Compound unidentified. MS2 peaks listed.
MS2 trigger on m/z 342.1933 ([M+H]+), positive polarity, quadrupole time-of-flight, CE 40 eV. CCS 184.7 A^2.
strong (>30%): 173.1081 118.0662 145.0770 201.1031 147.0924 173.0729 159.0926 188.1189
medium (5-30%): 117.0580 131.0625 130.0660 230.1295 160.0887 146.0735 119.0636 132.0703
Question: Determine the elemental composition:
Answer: C18H23N5O2
Question: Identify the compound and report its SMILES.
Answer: CC(C)c1noc(CNC2CC(=O)N(C3CC3)C2c2cccnc2)n1
